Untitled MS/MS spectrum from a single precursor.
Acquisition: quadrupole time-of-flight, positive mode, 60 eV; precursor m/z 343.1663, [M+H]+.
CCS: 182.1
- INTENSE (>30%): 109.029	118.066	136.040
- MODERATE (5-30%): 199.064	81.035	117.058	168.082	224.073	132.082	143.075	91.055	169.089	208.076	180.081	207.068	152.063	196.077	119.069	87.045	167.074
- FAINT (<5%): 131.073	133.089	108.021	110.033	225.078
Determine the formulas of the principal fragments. 224.073 C14H10NO2+; 199.064 C12H9NO2+; 168.082 C12H10N+; 136.040 C7H6NO2+; 118.066 C8H8N+; 117.058 C8H7N+; 109.029 C6H5O2+; 81.035 C5H5O+
Name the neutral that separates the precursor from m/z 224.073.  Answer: C5H13NO2
Neutral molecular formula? C19H22N2O4
Double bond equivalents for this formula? 10
Chemical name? methyl 3-({2-[(2-methyl-2,3-dihydro-1H-indol-1-yl)methyl]furan-3-yl}formamido)propanoate
Which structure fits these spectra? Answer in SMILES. c1ccc2c(c1)CC(C)N2Cc1occc1C(=O)NCCC(=O)OC
